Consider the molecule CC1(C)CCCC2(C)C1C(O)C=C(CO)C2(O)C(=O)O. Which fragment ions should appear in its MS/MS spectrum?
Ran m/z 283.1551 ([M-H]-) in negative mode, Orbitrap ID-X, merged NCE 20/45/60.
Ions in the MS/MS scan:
MZ = [187.1125, 188.1203, 191.1438, 203.1074, 203.1434, 205.1228, 206.1306, 207.1385, 219.1384, 220.1098, 221.1539, 283.1534];
intensity = [0.03, 0.10, 0.15, 0.04, 0.31, 0.06, 0.06, 0.03, 0.03, 0.03, 0.12, 1.00];
label = ["C13H15O-", "C13H16O-", "C13H19O-", "C13H15O2-", "C14H19O-", "C13H17O2-", "C13H18O2-", "C13H19O2-", "C14H19O2-", "C13H16O3-", "C14H21O2-", "C15H23O5-"]
